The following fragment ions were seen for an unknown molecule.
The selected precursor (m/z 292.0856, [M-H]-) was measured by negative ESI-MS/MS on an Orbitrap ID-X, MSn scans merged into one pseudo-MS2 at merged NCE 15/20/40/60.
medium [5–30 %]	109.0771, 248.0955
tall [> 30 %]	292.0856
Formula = C14H16ClN3O2
Smiles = CCc1nn(C)cc1CNc1ccc(Cl)c(C(=O)O)c1
Name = 2-chloro-5-{[(3-ethyl-1-methyl-1H-pyrazol-4-yl)methyl]amino}benzoic acid
